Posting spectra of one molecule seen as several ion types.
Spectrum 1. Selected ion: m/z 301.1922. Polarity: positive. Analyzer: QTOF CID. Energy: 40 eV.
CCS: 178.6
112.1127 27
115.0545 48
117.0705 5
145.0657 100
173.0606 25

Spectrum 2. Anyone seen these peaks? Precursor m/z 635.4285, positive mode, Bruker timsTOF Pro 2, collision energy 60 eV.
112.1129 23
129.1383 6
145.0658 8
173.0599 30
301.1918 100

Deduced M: 317.2115 from 301.1922 as [M+H-NH3]+; 317.2106 from 635.4285 as [2M+H]+.
Question: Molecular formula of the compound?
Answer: C18H27N3O2
Question: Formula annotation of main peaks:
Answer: from the [2M+H]+ precursor, 301.1918 C18H25N2O2+, 173.0599 C11H9O2+, 145.0658 C10H9O+, 129.1383 C7H17N2+, 112.1129 C7H14N+
Question: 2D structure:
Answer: COc1cccc2c1CCC2(N)C(=O)NCCC1CCNCC1
Question: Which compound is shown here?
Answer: 1-amino-4-methoxy-N-[2-(piperidin-4-yl)ethyl]-2,3-dihydro-1H-indene-1-carboxamide
